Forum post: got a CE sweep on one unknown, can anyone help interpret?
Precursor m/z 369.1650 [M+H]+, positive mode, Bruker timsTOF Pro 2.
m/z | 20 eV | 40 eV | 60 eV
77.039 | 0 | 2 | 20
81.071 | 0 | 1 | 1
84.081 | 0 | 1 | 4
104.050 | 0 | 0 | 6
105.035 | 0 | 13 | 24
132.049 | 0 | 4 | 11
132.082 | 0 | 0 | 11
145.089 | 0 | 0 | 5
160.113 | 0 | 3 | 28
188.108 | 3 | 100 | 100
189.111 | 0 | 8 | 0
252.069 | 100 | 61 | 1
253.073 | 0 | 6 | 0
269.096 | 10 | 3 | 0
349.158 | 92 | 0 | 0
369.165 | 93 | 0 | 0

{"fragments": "349.158 C18H25N2O3S+; 252.069 C12H14NO3S+; 132.082 C6H11FNO+; 132.049 C5H10NOS+", "formula": "C18H25FN2O3S", "smiles": "O=C(NC1CCCCC1F)c1ccc(S(=O)(=O)N2CCCCC2)cc1"}
